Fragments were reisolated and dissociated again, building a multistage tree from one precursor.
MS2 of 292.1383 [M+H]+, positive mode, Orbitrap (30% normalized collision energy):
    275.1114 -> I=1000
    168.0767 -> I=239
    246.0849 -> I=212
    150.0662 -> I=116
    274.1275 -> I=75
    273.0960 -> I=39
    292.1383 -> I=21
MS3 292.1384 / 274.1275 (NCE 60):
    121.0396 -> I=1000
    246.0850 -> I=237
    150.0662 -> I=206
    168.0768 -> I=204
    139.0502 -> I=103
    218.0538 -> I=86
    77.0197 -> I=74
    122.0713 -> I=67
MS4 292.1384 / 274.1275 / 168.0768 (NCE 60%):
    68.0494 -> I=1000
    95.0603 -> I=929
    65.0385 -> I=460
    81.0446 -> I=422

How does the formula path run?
C11H17F3N5O+, minus H2O gives C11H15F3N5+
Q: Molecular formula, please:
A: C11H16F3N5O
Q: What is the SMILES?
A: NCCC(NC(=O)c1n[nH]c2c1CNCC2)C(F)(F)F
